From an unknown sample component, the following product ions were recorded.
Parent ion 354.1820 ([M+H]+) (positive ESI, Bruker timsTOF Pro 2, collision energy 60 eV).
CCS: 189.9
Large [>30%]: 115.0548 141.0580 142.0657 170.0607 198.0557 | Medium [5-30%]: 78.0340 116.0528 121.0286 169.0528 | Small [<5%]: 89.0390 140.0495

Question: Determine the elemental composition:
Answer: C20H23N3O3
Question: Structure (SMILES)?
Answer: c1ncccc1Oc1ccc(C(=O)N2CCC(N3CCOCC3)C2)cc1
